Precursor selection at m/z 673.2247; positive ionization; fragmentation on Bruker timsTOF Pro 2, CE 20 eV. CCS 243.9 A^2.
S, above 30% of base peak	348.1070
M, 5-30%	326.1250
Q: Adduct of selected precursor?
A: [2M+Na]+
Q: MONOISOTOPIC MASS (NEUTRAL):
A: 325.1175
Q: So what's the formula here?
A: C16H15N5O3
Q: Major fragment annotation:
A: 348.1070 C16H15N5NaO3+
